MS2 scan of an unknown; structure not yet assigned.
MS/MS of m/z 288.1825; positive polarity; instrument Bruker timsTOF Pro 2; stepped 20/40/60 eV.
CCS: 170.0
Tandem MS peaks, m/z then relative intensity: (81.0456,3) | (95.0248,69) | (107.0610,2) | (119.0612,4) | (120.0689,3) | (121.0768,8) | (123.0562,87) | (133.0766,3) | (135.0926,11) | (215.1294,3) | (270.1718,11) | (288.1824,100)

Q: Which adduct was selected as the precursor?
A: [M+H]+
Q: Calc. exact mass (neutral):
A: 287.1746
Q: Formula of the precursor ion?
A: C15H22N5O+
Q: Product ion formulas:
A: 270.1718 C15H20N5+; 135.0926 C8H11N2+; 123.0562 C6H7N2O+; 121.0768 C7H9N2+; 95.0248 C4H3N2O+
Q: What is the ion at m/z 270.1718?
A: C15H20N5+
Q: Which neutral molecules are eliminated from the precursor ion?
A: H2O (water) to 270.1718
Q: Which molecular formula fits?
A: C15H21N5O
Q: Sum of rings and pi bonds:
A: 8
Q: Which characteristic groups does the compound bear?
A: amide; imidazole; pyrazole
Q: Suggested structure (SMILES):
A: CCn1cc(C(=O)N(C)CC2CCn3ccnc3C2)cn1
